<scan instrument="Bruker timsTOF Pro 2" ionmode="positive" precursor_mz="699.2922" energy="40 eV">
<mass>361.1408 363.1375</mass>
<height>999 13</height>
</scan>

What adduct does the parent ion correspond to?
[2M+Na]+
Elemental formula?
C16H23ClN4O2
